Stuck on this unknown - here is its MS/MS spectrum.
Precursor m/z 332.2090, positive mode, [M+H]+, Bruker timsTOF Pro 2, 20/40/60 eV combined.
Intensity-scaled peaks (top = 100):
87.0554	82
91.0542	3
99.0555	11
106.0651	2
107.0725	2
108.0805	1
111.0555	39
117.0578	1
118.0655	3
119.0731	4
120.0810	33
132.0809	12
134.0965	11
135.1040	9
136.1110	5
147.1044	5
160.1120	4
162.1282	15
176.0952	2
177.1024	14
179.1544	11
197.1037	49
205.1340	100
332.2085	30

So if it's [M+H]+, the molecule itself is 332.2090 - 1.0073 = 331.2017 Da.
For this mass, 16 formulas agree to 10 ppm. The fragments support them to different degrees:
C14H26FN5O3 -0.7 ppm, 67%
C15H30N3O3P -2.3 ppm, 55%
C17H25N5O2 +2.7 ppm, 97%
C12H26ClN9 +5.3 ppm, 50%
C14H29N5O2S -7.5 ppm, 66%
Given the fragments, C17H25N5O2 is the most plausible formula (+2.7 ppm; RDBE 8).
So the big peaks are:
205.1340 C12H17N2O+, loss of C5H9N3O
197.1037 C8H13N4O2+, loss of C9H13N
120.0810 C8H10N+, loss of C9H16N4O2
111.0555 C5H7N2O+, loss of C12H19N3O
87.0554 C3H7N2O+, loss of C14H19N3O
The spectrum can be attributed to 1-{2-[ethyl(3-methylphenyl)amino]ethyl}-3-[2-(3-methyl-1,2,4-oxadiazol-5-yl)ethyl]urea, C17H25N5O2, CCN(CCNC(=O)NCCc1nc(C)no1)c1cccc(C)c1.
